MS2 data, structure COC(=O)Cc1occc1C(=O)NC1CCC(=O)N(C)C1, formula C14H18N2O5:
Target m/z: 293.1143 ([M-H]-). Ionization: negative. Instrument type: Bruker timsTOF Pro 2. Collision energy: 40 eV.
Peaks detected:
94.029 24 C5H4NO-
150.020 100 C7H4NO3-
261.085 17
Ion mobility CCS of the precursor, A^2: 196.7
